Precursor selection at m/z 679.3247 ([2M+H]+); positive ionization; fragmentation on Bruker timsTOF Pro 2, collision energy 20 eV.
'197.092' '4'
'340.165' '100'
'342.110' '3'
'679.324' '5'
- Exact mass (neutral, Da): 339.1583
- Which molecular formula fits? C19H21N3O3
- Major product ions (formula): 340.165 C19H22N3O3+; 197.092 C9H13N2O3+
- Molecular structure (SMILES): CCN1CC(C(=O)NCC(=O)Nc2cccc3ccccc23)CC1=O
